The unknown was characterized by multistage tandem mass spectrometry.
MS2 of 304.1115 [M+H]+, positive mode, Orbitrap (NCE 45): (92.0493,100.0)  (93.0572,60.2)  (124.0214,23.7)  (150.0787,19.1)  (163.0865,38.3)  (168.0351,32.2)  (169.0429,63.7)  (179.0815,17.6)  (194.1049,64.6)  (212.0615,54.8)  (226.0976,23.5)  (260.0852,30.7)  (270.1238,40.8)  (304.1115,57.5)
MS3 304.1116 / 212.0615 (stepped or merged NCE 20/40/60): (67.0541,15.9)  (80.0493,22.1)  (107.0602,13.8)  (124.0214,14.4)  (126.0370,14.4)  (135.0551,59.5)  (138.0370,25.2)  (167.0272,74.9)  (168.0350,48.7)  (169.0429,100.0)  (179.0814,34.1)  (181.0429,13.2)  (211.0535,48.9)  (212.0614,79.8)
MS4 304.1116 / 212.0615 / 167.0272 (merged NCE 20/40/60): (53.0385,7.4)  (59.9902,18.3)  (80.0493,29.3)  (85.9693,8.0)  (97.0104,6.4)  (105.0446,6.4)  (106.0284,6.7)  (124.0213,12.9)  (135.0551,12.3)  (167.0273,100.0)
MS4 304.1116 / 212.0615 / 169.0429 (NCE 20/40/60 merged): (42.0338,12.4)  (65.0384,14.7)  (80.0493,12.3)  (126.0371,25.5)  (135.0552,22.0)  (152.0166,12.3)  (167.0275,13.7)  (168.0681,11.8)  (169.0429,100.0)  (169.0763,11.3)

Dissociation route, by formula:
C15H18N3O2S+, minus C6H6N gives C9H12N2O2S+, minus C2H5O gives C7H7N2OS+
C15H18N3O2S+, minus C6H6N gives C9H12N2O2S+, minus C2H3O gives C7H9N2OS+
{"formula": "C15H17N3O2S", "smiles": "c1(CSc2nc(=O)n(CCO)c3c2CCC3)ccncc1"}
